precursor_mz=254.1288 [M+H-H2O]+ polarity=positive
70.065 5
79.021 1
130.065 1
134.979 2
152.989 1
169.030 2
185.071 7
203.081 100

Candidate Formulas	C15H17N3O2 (0.0 ppm), C12H21ClF3N (+2.3 ppm), C9H23Cl2N5 (-3.6 ppm); 10 CHNOPSFCl formulas within 5 ppm
Formula	C15H17N3O2
Precursor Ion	C15H16N3O+
Rdbe	9
Smiles	Cc1ccc(-c2cc(C(=O)NC3(CO)CC3)[nH]n2)cc1
Instrument	Orbitrap ID-X
Collision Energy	30% (normalized)
